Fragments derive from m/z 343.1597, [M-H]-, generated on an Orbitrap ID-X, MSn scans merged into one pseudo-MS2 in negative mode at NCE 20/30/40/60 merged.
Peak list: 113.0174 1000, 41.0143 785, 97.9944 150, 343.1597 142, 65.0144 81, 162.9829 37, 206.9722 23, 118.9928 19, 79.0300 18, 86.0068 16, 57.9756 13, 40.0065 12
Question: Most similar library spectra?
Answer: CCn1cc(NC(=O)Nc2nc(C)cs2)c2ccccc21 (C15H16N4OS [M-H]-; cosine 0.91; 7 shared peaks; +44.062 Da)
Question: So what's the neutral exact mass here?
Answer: 344.1671
Question: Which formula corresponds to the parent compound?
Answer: C18H24N4OS
Question: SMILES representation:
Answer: Cc1cnc(NC(=O)NC2CCN(CCc3ccccc3)CC2)s1
